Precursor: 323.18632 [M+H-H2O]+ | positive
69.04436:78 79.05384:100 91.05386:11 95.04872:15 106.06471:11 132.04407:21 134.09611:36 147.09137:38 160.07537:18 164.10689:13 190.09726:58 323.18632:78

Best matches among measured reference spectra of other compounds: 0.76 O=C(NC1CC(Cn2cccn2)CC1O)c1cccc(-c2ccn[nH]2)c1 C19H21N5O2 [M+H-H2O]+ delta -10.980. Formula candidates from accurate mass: C15H29FO7 (-0.4 ppm), C19H24N4O2 (-0.9 ppm), C10H26FN8O2P (-1.3 ppm), C12H29FN6S2 (+5.0 ppm); 19 CHNOPSFCl formulas within 5 ppm. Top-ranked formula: C19H24N4O2. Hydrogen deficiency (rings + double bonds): 10. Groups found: alcohol, urea, benzene ring, pyrazole. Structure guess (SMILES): O=C(NC1CC(Cn2cccn2)CC1O)N1CCCc2ccccc21. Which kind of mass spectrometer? Orbitrap ID-X. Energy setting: NCE 20/30/60 merged.
